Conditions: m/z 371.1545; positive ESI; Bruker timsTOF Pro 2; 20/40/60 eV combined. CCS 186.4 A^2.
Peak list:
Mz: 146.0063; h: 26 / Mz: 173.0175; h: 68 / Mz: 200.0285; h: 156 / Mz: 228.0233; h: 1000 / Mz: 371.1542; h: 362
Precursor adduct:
[M+H]+
What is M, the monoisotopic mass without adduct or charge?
370.1463
Give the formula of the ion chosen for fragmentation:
C19H23N4O2S+
List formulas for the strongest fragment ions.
228.0233 C11H6N3OS+; 200.0285 C10H6N3S+
The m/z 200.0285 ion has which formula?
C10H6N3S+
Which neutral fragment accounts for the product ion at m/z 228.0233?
C8H17NO
Top-ranked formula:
C19H22N4O2S
Calc. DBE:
11
Substructures:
amide, alcohol, pyrrolidine, thiophene, pyrazole, pyrimidine
Structure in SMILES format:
CCCC1(CO)CCN(C(=O)c2cnn3c(-c4cccs4)ccnc23)C1
Name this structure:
{3-propyl-1-[7-(thiophen-2-yl)pyrazolo[1,5-a]pyrimidine-3-carbonyl]pyrrolidin-3-yl}methanol
